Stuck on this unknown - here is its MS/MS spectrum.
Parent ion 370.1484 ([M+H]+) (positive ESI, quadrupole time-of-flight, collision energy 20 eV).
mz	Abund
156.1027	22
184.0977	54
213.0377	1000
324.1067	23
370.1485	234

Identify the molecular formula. C21H23NO3S
Suggested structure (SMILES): CCOC(=O)C1CCCN(C(=O)c2cc3c(s2)-c2ccccc2CC3)C1
